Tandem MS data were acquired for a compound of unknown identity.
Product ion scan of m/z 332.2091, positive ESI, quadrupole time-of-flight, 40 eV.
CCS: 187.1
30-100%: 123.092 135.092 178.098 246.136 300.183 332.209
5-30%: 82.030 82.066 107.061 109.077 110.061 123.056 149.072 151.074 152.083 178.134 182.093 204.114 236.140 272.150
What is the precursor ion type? [M+H]+
Formula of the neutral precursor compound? C17H25N5O2
Candidate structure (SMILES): CCn1cc(C2CCN(c3cc(OC)nc(COC)n3)CC2)cn1
